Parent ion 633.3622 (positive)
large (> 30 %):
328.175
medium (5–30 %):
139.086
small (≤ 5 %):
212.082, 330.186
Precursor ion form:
[2M+Na]+
Which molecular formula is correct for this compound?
C15H23N5O2
Elucidated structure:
n1(C(C)(C)C)cc(C#N)cc1NC(=O)N(C)CCC(=O)NC
Identity:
3-{[(1-tert-butyl-4-cyano-1H-pyrrol-2-yl)carbamoyl](methyl)amino}-N-methylpropanamide
Instrument:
Bruker timsTOF Pro 2
Collision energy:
40 eV
Collision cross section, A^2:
237.1
